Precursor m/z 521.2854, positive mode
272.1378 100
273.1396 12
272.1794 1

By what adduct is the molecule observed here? [2M+Na]+. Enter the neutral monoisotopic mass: 249.1477. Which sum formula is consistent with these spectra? C13H19N3O2. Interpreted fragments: 272.1378 C13H19N3NaO2+. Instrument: Bruker timsTOF Pro 2. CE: 60 eV. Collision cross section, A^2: 220.4.
